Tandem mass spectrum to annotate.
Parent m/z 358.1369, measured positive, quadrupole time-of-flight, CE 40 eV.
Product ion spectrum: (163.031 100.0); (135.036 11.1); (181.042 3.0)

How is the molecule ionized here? [M+H]+
Monoisotopic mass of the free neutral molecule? 357.1289
Formula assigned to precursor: C19H18F2N3O2+
Interpret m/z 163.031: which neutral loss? C11H14FNO
Top-ranked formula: C19H17F2N3O2
Connectivity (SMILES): O=C(c1cc(F)cc2[nH]cnc12)N1CC(c2ccccc2)C(F)(CO)C1
